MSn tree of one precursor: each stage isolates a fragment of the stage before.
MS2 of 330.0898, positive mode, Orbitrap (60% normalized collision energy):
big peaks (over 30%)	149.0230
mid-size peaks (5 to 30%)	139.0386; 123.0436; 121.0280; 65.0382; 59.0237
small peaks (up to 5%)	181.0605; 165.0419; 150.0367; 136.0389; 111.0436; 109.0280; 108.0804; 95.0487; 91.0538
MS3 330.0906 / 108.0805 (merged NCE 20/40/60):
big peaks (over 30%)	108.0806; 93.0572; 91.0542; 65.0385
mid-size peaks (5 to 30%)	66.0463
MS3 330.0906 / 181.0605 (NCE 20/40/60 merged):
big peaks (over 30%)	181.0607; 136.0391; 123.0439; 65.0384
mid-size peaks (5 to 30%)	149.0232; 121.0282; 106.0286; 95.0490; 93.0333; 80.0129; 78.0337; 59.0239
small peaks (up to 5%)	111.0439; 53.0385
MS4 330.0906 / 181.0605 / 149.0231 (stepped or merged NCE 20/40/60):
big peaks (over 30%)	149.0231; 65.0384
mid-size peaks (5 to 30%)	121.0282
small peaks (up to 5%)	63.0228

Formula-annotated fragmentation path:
C16H16N3O3S+, minus C9H6N2O3S gives C7H10N+
C16H16N3O3S+, minus C8H7NS gives C8H9N2O3+, minus H4N2 gives C8H5O3+
Question: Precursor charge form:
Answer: [M+H]+
Question: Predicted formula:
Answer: C16H15N3O3S
Question: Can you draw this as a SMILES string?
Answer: Cc1cccc(NC(=S)NNC(=O)c2ccc3c(c2)OCO3)c1
